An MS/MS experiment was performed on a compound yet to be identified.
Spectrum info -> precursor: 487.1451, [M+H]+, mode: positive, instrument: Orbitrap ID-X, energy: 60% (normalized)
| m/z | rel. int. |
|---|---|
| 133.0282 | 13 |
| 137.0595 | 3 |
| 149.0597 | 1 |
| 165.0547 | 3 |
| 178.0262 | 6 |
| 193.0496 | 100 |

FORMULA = C21H26O13
SMILES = o1c(=O)ccc2cc(OC)c(OC3OC(COC4OCC(O)C(O)C4O)C(O)C(O)C3O)cc12
NAME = Fabiatrin
REPORTED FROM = Atractylodes lancea
